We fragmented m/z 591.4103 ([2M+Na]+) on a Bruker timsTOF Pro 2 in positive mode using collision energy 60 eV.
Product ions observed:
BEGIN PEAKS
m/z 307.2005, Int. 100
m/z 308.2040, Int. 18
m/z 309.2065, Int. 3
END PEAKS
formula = C15H28N2O3
precursor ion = C30H56N4NaO6+
